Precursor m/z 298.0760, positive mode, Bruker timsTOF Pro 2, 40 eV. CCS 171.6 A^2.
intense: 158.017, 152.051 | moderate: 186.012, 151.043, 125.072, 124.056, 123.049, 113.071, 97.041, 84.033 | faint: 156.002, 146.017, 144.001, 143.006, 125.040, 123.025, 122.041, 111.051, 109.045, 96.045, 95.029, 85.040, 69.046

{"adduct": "[M+H]+", "formula": "C13H13ClFN3O2", "smiles": "CCn1cc(OCC(=O)Nc2ccc(F)cc2Cl)cn1", "name": "N-(2-chloro-4-fluorophenyl)-2-[(1-ethyl-1H-pyrazol-4-yl)oxy]acetamide"}
